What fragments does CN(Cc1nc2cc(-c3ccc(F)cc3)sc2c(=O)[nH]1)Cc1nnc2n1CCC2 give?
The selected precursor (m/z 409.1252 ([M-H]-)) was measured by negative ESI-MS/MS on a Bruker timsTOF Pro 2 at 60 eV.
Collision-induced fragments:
High [>30%]: 216.017,258.027,259.034
Mid [5-30%]: 215.021,216.028,257.019
Low [<5%]: 108.057,183.035,183.039,218.007,229.023,284.030,286.045,288.061
